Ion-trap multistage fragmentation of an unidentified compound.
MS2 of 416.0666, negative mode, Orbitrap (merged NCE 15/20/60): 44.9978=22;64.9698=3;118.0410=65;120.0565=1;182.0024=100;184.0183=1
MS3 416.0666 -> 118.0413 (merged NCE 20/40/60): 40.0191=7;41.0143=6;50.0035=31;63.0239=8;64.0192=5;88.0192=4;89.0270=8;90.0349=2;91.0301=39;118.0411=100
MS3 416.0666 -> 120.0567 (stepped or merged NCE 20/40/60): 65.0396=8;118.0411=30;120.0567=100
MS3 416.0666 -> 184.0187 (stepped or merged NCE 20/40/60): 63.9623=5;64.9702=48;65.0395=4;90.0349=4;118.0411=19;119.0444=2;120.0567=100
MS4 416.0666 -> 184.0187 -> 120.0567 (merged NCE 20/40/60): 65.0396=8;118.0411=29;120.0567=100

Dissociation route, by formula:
C17H14N5O6S- -(C11H10N2O6S)-> C6H4N3-
C17H14N5O6S- -(C11H8N2O6S)-> C6H6N3-
C17H14N5O6S- -(C11H8N2O4)-> C6H6N3O2S- -(O2S)-> C6H6N3-
ADDUCT	[M+HCOO]-
FORMULA	C16H13N5O4S
SMILES	N#CCN(c1ccc2c(c1)OCCO2)S(=O)(=O)c1ccc2nncn2c1
NAME	N-(CYANOMETHYL)-N-(2,3-DIHYDRO-1,4-BENZODIOXIN-6-YL)-[1,2,4]TRIAZOLO[4,3-A]PYRIDINE-6-SULFONAMIDE
